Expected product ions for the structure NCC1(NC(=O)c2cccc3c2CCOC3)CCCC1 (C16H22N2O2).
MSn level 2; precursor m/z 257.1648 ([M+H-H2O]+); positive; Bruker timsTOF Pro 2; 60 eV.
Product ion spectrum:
+++, >30%: 130.0658 [C9H8N+] / 103.0535 [C8H7+] | ++, 5-30%: 81.0686 [C6H9+]
CCS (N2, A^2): 162.3
